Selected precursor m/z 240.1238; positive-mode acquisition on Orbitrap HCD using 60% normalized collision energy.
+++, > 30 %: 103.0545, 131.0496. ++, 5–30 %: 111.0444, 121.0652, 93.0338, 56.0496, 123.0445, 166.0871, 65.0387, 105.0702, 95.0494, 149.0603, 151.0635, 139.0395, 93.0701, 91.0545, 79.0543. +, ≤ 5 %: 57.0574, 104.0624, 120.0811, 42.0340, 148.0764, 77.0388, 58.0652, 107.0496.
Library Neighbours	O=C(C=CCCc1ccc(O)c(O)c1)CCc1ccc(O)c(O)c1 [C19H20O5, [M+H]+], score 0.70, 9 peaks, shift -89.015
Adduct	[M+H]+
Neutral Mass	239.1158
Candidate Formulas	C9H18FNO5 (-1.6 ppm), C13H13N5 (-2.4 ppm), C12H17NO4 (+3.2 ppm); 4 CHNOPSFCl formulas within 5 ppm
Formula	C12H17NO4
Name	Methyldopate
Smiles	C(=O)(OCC)C(C)(N)Cc1ccc(O)c(O)c1
